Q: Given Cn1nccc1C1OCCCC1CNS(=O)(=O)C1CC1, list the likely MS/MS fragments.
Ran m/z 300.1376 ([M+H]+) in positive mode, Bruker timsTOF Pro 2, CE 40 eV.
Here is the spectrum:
[167.119, 999] C9H15N2O+, [95.061, 161] C5H7N2+, [134.028, 156] C4H8NO2S+, [105.001, 127] C3H5O2S+
[121.077, 99] C7H9N2+, [149.108, 83] C9H13N2+, [97.067, 61] C6H9O+, [122.084, 59] C7H10N2+
[179.119, 46] C10H15N2O+, [135.092, 37] C8H11N2+, [133.077, 33] C8H9N2+, [83.061, 33] C4H7N2+
Collision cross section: 163.8
